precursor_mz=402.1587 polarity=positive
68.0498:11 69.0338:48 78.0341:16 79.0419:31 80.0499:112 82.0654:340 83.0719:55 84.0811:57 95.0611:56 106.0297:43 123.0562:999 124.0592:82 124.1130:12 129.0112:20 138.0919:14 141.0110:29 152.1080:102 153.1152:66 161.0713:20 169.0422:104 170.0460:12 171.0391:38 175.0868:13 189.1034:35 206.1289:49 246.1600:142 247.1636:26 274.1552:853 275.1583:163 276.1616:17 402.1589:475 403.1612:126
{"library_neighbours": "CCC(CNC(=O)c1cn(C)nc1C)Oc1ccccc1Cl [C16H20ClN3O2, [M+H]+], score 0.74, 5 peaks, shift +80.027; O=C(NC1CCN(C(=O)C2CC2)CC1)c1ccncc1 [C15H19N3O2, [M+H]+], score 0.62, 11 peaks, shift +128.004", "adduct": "[M+H]+", "neutral_mass": "401.1506", "candidate_formulas": "C21H24ClN3O3 (+2.0 ppm), C15H24F4N3O3P (+5.7 ppm), C11H25Cl2F4N7 (+7.4 ppm); 119 CHNOPSFCl formulas within 10 ppm", "formula": "C21H24ClN3O3", "fragments": "274.1552 C15H20N3O2+; 246.1600 C14H20N3O+; 123.0562 C6H7N2O+; 82.0654 C5H8N+; 80.0499 C5H6N+", "groups": "amide, benzene ring, pyridine, piperidine, aryl chloride", "smiles": "CC(C)(Oc1ccc(Cl)cc1)C(=O)N1CCC(NC(=O)c2ccncc2)CC1", "instrument": "Bruker timsTOF Pro 2", "collision_energy": "20/40/60 eV combined", "ccs": "197.3"}
